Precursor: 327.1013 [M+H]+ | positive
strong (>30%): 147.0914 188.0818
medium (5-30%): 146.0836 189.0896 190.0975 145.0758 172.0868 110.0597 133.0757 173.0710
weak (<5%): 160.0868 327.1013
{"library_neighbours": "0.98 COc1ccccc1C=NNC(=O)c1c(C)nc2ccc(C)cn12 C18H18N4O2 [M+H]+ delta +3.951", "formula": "C17H15ClN4O", "precursor_ion": "C17H16ClN4O+", "smiles": "Cc1ccc2nc(C)c(C(=O)NN=Cc3cccc(Cl)c3)n2c1", "name": "N'-(3-chlorobenzylidene)-2,6-dimethylimidazo[1,2-a]pyridine-3-carbohydrazide", "instrument": "Orbitrap ID-X", "collision_energy": "NCE 45%"}
